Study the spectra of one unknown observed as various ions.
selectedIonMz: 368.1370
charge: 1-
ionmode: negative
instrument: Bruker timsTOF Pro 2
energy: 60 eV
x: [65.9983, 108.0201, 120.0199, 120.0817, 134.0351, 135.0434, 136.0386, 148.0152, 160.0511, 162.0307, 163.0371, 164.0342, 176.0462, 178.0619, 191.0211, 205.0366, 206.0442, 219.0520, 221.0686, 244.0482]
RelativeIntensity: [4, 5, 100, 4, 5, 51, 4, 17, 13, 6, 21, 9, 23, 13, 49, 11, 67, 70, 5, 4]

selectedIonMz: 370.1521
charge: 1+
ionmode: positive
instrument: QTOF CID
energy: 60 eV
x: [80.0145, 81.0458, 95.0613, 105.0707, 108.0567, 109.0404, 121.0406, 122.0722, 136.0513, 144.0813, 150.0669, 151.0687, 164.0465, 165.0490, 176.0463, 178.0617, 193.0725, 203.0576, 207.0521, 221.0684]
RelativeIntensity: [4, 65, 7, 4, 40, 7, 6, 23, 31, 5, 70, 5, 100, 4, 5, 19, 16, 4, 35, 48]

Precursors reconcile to 369.1443 from 368.1370 as [M-H]-; 369.1448 from 370.1521 as [M+H]+.
- Composition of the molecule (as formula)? C18H19N5O4
- Main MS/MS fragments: from the [M-H]- precursor, 219.0520 C9H7N4O3-; 205.0366 C8H5N4O3-; 191.0211 C7H3N4O3-; 176.0462 C8H6N3O2-; 162.0307 C7H4N3O2-
- Structural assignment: Cc1cccc(C)c1NC(=O)CCc1nc2c(=O)[nH]c(=O)n(C)c2nc1O
